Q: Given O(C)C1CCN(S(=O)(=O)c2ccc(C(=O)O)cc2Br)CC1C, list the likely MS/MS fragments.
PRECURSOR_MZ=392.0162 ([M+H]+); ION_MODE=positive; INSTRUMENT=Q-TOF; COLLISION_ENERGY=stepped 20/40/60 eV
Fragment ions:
pic 81.070 intensité 0.03 [C6H9+], pic 82.066 intensité 0.09 [C5H8N+], pic 96.082 intensité 0.05 [C6H10N+], pic 97.088 intensité 0.04 [C6H11N+], pic 98.098 intensité 0.06 [C6H12N+], pic 99.106 intensité 0.04 [C6H13N+], pic 101.097 intensité 0.03 [C6H13O+], pic 114.092 intensité 0.91 [C6H12NO+], pic 129.117 intensité 0.04 [C7H15NO+], pic 142.951 intensité 0.11, pic 198.940 intensité 0.13 [C7H4BrO2+], pic 262.900 intensité 0.08, pic 359.991 intensité 0.80 [C13H15BrNO4S+], pic 392.016 intensité 1.00 [C14H19BrNO5S+]
